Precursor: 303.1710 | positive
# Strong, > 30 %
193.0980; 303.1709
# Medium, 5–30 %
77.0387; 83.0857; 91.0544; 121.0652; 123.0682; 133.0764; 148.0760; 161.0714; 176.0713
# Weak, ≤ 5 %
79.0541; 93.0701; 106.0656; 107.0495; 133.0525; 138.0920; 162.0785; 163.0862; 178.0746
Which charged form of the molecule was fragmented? [M+H]+. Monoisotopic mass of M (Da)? 302.1630. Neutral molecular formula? C17H22N2O3. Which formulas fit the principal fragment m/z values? 193.0980 C10H13N2O2+, 148.0760 C9H10NO+, 121.0652 C8H9O+, 91.0544 C7H7+, 83.0857 C6H11+. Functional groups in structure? methoxy; benzene ring. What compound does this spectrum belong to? 5-cyclohexyl-3-[(2-methoxy-4-methylphenoxy)methyl]-1,2,4-oxadiazole. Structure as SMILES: C1CCCCC1c1nc(COc2ccc(C)cc2OC)no1. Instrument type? Bruker timsTOF Pro 2. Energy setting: stepped 20/40/60 eV. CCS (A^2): 177.4.
